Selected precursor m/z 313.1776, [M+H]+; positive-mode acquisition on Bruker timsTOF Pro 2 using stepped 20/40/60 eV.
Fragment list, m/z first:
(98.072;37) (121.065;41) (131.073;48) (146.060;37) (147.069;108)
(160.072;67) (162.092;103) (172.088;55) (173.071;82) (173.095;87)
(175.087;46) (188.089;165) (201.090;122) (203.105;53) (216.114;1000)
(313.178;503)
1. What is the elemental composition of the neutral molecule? C16H20N6O
2. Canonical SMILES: c1cc(-c2cnc(NCc3ncnn3CC)n2C)ccc1OC
